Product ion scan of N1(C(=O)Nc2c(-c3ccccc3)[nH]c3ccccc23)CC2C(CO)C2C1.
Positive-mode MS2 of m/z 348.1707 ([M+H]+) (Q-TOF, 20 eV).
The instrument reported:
m/z = 79.0547 96.0812 97.0654 114.0917 209.1077 235.0870 251.1070 252.1142 264.1142 348.1712
Intensity = 7 18 9 67 8 11 3 4 5 100
annotation = [C6H7+] [C6H10N+] [C6H9O+] [C6H12NO+] [C14H13N2+] [C15H11N2O+] - [C15H14N3O+] [C16H14N3O+] [C21H22N3O2+]
